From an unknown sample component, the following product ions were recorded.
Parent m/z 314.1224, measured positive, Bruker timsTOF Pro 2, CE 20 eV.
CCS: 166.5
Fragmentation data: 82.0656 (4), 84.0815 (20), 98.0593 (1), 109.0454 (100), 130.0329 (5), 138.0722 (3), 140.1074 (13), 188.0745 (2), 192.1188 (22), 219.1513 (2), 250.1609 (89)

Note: [M+H]+ assumed; M = 314.1224 - 1.0073 = 313.1151 Da.
Taking C15H20FNO3S from the 38 candidates at 10 ppm (+1.1 ppm error, RDBE 6).
Given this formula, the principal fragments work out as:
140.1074 C8H14NO+, loss of C7H7FO2S
109.0454 C7H6F+, loss of C8H15NO3S; fluorobenzyl
84.0815 C5H10N+, loss of C10H11FO3S; tetrahydropyridinium (piperidine type)
82.0656 C5H8N+, loss of C10H13FO3S
The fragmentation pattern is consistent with C=CCOC1CCN(S(=O)(=O)Cc2cccc(F)c2)CC1, formula C15H20FNO3S.
